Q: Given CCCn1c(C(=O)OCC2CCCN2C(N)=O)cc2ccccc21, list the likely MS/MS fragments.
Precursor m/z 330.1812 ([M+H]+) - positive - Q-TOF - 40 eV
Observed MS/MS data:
Abundant [over 30%] | 186.0920 [C12H12NO+]
Less abundant [5 to 30%] | 158.0975 [C11H12N+] / 127.0876 [C6H11N2O+] / 117.0581 [C8H7N+] / 130.0662 [C9H8N+] / 168.0815 [C12H10N+] / 144.0455 [C9H6NO+] / 143.0740 [C10H9N+]
CCS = 183.8
